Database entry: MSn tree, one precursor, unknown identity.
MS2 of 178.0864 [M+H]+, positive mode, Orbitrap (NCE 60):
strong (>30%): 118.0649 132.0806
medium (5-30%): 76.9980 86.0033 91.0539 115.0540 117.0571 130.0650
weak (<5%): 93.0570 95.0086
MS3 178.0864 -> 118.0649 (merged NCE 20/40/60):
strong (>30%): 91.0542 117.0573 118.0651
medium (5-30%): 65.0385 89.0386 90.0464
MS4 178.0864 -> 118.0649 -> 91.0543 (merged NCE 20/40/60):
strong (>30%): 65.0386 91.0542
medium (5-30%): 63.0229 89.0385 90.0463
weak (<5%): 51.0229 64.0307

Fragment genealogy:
C10H12NO2+ -(C2H4O2)-> C8H8N+ -(CHN)-> C7H7+
Formula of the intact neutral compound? C10H11NO2. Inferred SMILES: Cc1ccncc1C1CC1C(=O)O.
